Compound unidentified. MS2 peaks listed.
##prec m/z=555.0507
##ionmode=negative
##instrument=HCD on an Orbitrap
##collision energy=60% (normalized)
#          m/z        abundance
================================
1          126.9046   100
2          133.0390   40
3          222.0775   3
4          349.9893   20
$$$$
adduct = [M+HCOO]-
precursor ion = C19H20IN6O6-
diagnostic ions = 126.9046 = iodide
formula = C18H19IN6O4
rdbe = 12
class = Nucleosides, nucleotides, and analogues > Purine nucleosides
smiles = C1(O)C(C(=O)NC)OC(n2cnc3c(NCc4cccc(I)c4)ncnc32)C1O
name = Ib-meca
